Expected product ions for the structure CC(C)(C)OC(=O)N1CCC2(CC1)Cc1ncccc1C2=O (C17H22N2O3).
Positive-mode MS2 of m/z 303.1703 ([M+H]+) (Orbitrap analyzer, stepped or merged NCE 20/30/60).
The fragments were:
>30%: 247.108 303.170 203.118 174.091
5-30%: 185.107 229.098 144.081 156.081 146.096 186.091 160.076 132.081
